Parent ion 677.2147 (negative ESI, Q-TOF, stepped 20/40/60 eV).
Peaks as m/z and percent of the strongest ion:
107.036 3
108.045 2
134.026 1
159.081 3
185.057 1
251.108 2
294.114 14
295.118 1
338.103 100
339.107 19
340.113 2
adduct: [2M-H]-
formula: C19H17NO5
fragments: 338.103 C19H16NO5-; 294.114 C18H16NO3-
rdbe: 12
groups: carboxylic acid, amide, phenol, benzene ring
smiles: O=C(O)c1cc(NC(=O)C2CC23CCOc2ccccc23)ccc1O
name: 5-({2,3-dihydrospiro[1-benzopyran-4,1'-cyclopropan]-3'-yl}amido)-2-hydroxybenzoic acid
